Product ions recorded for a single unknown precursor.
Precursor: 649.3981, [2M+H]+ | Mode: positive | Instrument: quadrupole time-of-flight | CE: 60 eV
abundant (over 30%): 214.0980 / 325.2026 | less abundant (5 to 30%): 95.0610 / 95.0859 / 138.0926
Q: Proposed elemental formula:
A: C19H24N4O
Q: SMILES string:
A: Cn1cc(CNc2ccc(C(=O)N3CC4CCCC4C3)cc2)cn1
Q: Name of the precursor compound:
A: 4-[(3aR,6aS)-octahydrocyclopenta[c]pyrrole-2-carbonyl]-N-[(1-methyl-1H-pyrazol-4-yl)methyl]aniline
